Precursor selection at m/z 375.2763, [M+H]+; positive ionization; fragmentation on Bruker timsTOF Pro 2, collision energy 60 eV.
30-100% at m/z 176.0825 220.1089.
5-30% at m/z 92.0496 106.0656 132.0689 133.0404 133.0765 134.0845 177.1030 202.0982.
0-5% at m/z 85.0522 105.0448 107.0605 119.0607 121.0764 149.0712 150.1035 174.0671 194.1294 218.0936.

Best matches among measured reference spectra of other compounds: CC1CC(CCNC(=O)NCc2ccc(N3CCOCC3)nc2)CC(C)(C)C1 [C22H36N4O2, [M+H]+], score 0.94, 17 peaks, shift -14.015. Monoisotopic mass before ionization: 374.2682. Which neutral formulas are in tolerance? C21H34N4O2 (+2.3 ppm), C20H39ClN2O2 (-2.6 ppm), C16H34F4N4O (+5.7 ppm), C20H38O6 (+5.8 ppm), C26H34N2 (-8.5 ppm); 18 CHNOPSFCl formulas within 10 ppm. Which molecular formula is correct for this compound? C21H34N4O2. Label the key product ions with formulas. 220.1089 C11H14N3O2+, 176.0825 C9H10N3O+, 134.0845 C8H10N2+. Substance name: 1-{[6-(morpholin-4-yl)pyridin-3-yl]methyl}-3-[(1,4,4-trimethylcyclohexyl)methyl]urea. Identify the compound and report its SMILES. CC1(C)CCC(C)(CNC(=O)NCc2ccc(N3CCOCC3)nc2)CC1.
